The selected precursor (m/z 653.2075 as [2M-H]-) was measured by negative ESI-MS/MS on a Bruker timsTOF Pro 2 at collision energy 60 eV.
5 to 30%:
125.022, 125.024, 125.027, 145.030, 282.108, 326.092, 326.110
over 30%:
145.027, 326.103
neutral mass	327.1082
formula	C16H16F3NO3
precursor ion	C32H31F6N2O6-
fragments	125.024 C6H5O3-
smiles	O=C(c1ccc(C(F)F)cc1F)N1CCC2(C(=O)O)CCCC12
